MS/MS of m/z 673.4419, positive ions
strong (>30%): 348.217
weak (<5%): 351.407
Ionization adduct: [2M+Na]+
Monoisotopic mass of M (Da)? 325.2266
Neutral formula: C19H27N5
Instrument: Bruker timsTOF Pro 2
CE: 60 eV
CCS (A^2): 284.9
